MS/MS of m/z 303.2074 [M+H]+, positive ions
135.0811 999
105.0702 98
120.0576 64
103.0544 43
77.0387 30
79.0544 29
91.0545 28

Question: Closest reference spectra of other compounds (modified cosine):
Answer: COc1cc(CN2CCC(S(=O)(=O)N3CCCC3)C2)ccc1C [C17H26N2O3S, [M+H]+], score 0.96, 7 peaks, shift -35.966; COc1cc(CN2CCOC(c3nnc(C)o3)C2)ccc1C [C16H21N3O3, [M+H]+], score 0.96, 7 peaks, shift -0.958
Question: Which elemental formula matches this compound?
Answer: C18H26N2O2
Question: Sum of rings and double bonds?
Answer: 7
Question: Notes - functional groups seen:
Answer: amide; methoxy; tertiary amine; benzene ring; piperidine
Question: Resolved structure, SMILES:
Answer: Cc1ccc(CN2CCC(NC(=O)C3CC3)CC2)cc1OC
Question: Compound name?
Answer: N-{1-[(3-methoxy-4-methylphenyl)methyl]piperidin-4-yl}cyclopropanecarboxamide
Question: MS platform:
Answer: Bruker timsTOF Pro 2
Question: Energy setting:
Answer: 40 eV
Question: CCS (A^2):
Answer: 174.9
